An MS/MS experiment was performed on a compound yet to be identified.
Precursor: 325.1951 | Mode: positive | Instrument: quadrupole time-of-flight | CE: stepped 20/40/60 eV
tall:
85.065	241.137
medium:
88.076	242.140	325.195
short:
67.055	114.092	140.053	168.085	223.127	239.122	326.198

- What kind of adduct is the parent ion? [M+H]+
- What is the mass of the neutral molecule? 324.1871
- How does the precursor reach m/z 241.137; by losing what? C5H8O
- Predicted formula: C17H28N2O2S
- Putative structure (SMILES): CCc1csc(C2CCCN(CCOC3CCCCO3)C2)n1
